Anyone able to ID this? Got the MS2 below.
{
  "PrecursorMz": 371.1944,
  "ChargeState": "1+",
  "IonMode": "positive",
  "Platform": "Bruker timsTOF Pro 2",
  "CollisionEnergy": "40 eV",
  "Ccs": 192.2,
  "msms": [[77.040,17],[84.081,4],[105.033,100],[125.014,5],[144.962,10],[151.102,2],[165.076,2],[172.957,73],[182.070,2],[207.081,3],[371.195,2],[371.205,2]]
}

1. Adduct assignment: [M+Na]+
2. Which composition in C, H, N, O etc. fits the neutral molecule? C19H28N2O4
3. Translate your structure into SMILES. C1COC(c2ccc(C)o2)CN1C(=O)NC1CC(OCC)C12CCC2
